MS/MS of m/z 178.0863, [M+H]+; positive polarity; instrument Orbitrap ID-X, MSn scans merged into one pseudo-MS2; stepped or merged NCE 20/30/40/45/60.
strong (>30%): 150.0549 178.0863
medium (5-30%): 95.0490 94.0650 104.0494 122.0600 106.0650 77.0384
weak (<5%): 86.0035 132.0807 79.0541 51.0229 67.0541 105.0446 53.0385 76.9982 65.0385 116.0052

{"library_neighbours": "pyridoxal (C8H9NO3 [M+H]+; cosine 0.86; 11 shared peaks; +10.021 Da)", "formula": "C10H11NO2", "rdbe": "6", "smiles": "O=C(O)c1ccc2c(c1)CCCN2"}
